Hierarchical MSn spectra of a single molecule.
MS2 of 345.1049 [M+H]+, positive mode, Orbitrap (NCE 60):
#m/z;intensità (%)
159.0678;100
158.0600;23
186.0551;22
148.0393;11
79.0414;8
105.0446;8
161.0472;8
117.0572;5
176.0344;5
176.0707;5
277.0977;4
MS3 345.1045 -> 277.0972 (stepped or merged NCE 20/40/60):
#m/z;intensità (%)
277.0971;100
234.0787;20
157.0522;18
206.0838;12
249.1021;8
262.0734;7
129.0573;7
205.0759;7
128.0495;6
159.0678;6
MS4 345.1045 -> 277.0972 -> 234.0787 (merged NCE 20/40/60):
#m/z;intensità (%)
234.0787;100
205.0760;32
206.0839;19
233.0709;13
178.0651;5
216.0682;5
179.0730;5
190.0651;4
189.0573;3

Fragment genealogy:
C18H15F2N2O3+ -(CH2F2O)-> C17H13N2O2+ -(C2H3O)-> C15H10N2O+
MolecularFormula: C18H14F2N2O3
Identified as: N-[3-(difluoromethoxy)phenyl]-6-methoxyquinoline-4-carboxamide
In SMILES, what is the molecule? c12cc(OC)ccc1nccc2C(=O)Nc1cccc(OC(F)F)c1
